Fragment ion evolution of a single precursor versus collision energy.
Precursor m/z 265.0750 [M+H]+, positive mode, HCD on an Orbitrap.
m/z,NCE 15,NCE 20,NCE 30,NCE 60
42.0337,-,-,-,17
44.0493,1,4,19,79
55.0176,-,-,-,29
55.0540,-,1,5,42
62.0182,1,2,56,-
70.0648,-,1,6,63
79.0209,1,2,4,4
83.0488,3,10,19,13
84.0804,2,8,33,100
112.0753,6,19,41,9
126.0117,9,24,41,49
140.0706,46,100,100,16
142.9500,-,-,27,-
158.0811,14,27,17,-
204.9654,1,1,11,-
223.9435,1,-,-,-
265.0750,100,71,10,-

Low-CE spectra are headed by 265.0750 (C11H13N4O2S+); high-CE spectra are headed by 84.0804 (C5H10N+).
{"fragments": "126.0117 C4H4N3S+, 112.0753 C6H10NO+, 84.0804 C5H10N+, 83.0488 C5H7O+, 70.0648 C4H8N+, 55.0540 C4H7+, 55.0176 C3H3O+, 44.0493 C2H6N+", "formula": "C11H12N4O2S", "smiles": "CN1CCCC(c2nc(-c3ccsn3)no2)C1=O"}
